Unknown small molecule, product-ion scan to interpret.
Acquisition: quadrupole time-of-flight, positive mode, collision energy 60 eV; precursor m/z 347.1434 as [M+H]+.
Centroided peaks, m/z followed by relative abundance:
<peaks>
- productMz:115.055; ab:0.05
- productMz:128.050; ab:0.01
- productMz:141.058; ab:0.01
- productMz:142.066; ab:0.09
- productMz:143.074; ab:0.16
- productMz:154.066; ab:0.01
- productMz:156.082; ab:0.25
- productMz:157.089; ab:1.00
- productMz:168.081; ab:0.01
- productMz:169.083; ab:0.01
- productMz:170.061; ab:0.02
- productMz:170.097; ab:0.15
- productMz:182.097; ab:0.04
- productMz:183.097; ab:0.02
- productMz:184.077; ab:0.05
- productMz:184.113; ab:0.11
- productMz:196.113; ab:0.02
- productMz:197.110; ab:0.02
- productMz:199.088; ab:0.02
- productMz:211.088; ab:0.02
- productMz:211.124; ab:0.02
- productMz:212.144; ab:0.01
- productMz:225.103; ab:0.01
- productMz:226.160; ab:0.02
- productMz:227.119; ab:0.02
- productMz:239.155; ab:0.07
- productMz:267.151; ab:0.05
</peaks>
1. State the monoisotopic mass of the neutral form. 346.1351
2. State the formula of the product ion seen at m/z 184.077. C12H10NO+
3. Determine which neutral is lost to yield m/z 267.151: CH4O2S
4. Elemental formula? C18H22N2O3S
5. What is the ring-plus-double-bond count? 9
6. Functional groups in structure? amide, benzene ring, pyridine, piperidine
7. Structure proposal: Cc1ccc2cc(C(=O)N3CCCCC3CS(C)(=O)=O)ccc2n1
